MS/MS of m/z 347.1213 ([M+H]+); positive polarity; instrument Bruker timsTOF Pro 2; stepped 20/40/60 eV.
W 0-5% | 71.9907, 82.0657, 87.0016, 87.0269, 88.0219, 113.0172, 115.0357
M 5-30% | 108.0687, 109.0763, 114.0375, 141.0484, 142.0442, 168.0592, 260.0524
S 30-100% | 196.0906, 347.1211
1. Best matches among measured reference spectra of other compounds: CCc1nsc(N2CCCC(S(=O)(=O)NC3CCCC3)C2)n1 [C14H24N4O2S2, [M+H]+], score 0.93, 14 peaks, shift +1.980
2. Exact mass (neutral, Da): 346.1133
3. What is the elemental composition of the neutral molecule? C13H22N4O3S2
4. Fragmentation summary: 196.0906 C9H14N3S+, 142.0442 C5H8N3S+, 114.0375 C5H8NS+
5. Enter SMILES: CCc1nsc(N2CCCC(S(=O)(=O)N3CCOCC3)C2)n1
6. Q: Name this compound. 4-{[1-(3-ethyl-1,2,4-thiadiazol-5-yl)piperidin-3-yl]sulfonyl}morpholine
